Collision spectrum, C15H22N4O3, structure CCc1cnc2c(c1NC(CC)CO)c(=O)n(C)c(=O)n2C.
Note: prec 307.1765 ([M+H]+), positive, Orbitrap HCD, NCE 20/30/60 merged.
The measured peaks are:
72.0805 (8) 151.0865 (15) 152.0706 (4) 178.0976 (44) 179.0816 (11) 220.0956 (5) 235.1191 (31) 236.1030 (100) 307.1768 (81)
